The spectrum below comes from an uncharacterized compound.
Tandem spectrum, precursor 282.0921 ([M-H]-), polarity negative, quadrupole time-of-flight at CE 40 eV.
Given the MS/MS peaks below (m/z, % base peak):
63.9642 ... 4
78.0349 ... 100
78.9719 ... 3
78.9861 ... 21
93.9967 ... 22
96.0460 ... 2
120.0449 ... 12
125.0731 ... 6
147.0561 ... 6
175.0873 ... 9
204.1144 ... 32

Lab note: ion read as [M-H]-, so M = 282.0921 + 1.0073 = 283.0994 Da.
Tolerance 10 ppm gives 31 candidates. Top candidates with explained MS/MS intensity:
C12H17N3O3S +1.1 ppm, 98%
C9H18FN3O4S -2.9 ppm, 90%
C10H22NO4PS -4.7 ppm, 93%
C8H16F2N5O2P -5.6 ppm, 94%
Fragment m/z 78.9719 (HNO2S-) is derivable from C12H17N3O3S only; C8H16F2N5O2P lacks the atoms for it.
The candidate C12H17N3O3S wins on explained fragment intensity; error +1.1 ppm, RDBE 6.
Major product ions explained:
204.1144 C11H14N3O-, loss of CH2O2S
175.0873 C10H11N2O-, loss of C2H5NO2S
147.0561 C8H7N2O-, loss of C4H9NO2S
125.0731 C6H9N2O-, loss of C6H7NO2S
120.0449 C7H6NO-, loss of C5H10N2O2S
93.9967 CH4NO2S-, loss of C11H12N2O
78.9861 CH3O2S-, loss of C11H13N3O
78.0349 C5H4N-, loss of C7H12N2O3S
63.9642 O2S-, loss of C12H16N3O
Fragment-to-structure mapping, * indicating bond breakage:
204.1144 *N1CCC(NC(=O)c2ccncc2)CC1
125.0731 *C(=O)NC1CCN(*)CC1
93.9967 *N(*)S(C)(=O)=O
78.9861 *S(C)(=O)=O
Our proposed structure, CS(=O)(=O)N1CCC(NC(=O)c2ccncc2)CC1, matches the formula C12H17N3O3S.
